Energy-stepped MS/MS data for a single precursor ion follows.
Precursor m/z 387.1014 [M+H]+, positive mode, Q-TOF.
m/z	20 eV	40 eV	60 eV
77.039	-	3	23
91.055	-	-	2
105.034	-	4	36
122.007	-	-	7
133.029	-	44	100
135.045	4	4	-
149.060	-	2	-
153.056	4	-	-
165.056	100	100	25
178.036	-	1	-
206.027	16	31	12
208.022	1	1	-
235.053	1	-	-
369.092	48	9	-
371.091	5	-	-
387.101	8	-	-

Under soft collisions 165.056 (C9H9O3+) leads; under hard collisions 133.029 (C8H5O2+) leads.
FORMULA	C19H18N2O5S
SMILES	c1c(CNC(=O)c2ccc3c(c2)NC(=O)C(C)S3)ccc(OC)c1C(=O)O
